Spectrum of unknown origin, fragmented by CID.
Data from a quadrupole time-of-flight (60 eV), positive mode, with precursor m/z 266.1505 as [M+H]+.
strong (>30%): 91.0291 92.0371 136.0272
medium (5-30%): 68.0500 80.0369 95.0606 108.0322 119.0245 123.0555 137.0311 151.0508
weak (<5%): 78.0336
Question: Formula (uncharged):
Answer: C13H19N3O3
Question: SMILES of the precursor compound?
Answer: CCC1CN(C(=O)Nc2cccnc2OC)CCO1
